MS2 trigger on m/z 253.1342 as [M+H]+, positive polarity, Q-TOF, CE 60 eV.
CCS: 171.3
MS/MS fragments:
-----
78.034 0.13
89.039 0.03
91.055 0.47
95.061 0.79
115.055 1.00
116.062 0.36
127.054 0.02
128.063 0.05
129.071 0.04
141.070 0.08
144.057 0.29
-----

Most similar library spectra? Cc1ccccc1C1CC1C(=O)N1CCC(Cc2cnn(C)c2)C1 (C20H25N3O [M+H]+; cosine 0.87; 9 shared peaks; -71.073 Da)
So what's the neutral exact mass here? 252.1263
Deduce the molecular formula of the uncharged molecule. C16H16N2O
Characteristic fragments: 91.055 = benzyl/tropylium
Top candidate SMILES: c1(C2C(C)C2C(=O)Nc2ccncc2)ccccc1
